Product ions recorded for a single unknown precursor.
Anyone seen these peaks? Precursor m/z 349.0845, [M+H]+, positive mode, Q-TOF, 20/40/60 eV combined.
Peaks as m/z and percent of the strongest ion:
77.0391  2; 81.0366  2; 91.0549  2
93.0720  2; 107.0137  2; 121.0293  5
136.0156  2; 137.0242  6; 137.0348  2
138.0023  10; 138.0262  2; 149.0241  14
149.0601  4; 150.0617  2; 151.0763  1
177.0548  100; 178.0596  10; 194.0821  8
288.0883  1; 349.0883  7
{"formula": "C16H16N2O5S", "smiles": "O=C(NCCc1nc(C(=O)O)cs1)c1ccc2c(c1)OCCCO2"}
